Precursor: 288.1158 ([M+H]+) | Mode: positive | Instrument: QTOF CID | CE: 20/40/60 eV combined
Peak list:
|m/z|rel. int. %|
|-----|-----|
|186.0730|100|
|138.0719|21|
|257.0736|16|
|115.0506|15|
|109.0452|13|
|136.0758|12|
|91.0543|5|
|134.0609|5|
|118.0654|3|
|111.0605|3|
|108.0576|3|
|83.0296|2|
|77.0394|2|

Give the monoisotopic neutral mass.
287.1081
Formula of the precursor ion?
C12H16F2N3O3+
Fragment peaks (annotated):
257.0736 C11H11F2N2O3+, 186.0730 C9H10F2NO+, 138.0719 C8H9FN+, 136.0758 C8H10NO+, 118.0654 C8H8N+, 115.0506 C4H7N2O2+, 109.0452 C7H6F+, 91.0543 C7H7+
Any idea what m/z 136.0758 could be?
C8H10NO+
So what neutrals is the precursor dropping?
CH5N (methylamine) to 257.0736
Which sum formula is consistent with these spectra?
C12H15F2N3O3
Sum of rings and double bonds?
6
Does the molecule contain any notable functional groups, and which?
amide; imide; aniline nitrogen; urea; benzene ring
What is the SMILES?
CNC(=O)NC(=O)CNc1cccc(OC(F)F)c1C
